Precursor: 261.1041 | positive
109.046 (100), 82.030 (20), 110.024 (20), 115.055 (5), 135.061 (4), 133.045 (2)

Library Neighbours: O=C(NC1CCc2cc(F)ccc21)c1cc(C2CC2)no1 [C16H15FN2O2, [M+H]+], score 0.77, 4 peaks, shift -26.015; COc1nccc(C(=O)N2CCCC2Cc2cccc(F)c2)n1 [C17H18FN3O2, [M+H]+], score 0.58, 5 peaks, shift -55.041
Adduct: [M+H]+
Formula: C14H13FN2O2
Smiles: Cc1cc(C(=O)N2CC(c3ccccc3F)C2)on1
Instrument: Bruker timsTOF Pro 2
Collision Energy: 40 eV
Ccs: 157.7
